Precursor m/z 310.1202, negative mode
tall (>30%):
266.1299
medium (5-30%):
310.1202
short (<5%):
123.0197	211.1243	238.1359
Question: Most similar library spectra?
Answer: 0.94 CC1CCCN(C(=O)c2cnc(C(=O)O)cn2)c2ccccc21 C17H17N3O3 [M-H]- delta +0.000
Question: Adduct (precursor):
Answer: [M-H]-
Question: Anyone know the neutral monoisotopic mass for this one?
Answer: 311.1270
Question: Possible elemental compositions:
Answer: C10H17N9OS (-0.6 ppm), C8H19FN7O3P (+1.2 ppm), C17H17N3O3 (+1.6 ppm), C10H14FN9O2 (+6.5 ppm), C10H22FN5OS2 (+8.0 ppm); 36 CHNOPSFCl formulas within 10 ppm
Question: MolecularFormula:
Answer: C17H17N3O3
Question: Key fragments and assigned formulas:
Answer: 266.1299 C16H16N3O-, 123.0197 C5H3N2O2-
Question: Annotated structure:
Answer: c1nc(C(=O)O)cnc1C(=O)N1CCCCCc2ccccc21
Question: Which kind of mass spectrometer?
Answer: Bruker timsTOF Pro 2
Question: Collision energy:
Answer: 20/40/60 eV combined
Question: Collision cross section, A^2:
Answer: 182.3
